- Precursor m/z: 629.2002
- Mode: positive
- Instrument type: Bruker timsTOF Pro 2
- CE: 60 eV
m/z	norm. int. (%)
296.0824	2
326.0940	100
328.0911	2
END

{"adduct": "[2M+Na]+", "formula": "C15H17N3O2S", "rdbe": "9"}
